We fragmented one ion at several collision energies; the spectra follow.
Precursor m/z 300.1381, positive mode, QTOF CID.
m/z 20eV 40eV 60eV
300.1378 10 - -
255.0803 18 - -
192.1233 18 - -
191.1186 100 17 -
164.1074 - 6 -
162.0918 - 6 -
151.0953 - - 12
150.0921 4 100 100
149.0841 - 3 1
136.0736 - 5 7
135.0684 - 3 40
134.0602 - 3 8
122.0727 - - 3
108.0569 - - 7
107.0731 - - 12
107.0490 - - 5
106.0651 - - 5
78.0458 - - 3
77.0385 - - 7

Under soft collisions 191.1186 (C11H15N2O+) leads; under hard collisions 150.0921 (C9H12NO+) leads.
{"adduct": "[M+H]+", "fragments": "255.0803 C11H15N2O3S+; 191.1186 C11H15N2O+; 150.0921 C9H12NO+; 135.0684 C8H9NO+; 107.0731 C7H9N+", "formula": "C13H21N3O3S", "smiles": "COc1cccc(N2CCN(S(=O)(=O)N(C)C)CC2)c1"}
